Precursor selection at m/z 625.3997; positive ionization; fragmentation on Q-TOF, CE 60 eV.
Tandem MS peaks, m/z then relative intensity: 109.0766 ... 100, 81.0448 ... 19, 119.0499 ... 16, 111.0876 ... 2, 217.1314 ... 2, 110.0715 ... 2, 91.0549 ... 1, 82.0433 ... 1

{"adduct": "[2M+H]+", "neutral_mass": "312.1950", "formula": "C18H24N4O", "precursor_ion": "C36H49N8O2+", "fragments": "119.0499 C8H7O+; 109.0766 C6H9N2+; 81.0448 C4H5N2+", "rdbe": "9", "groups": "amide; tertiary amine; benzene ring; piperazine; pyrazole", "smiles": "CCn1nccc1CN1CCN(C(=O)c2ccc(C)cc2)CC1", "name": "1-[(1-ethyl-1H-pyrazol-5-yl)methyl]-4-(4-methylbenzoyl)piperazine"}
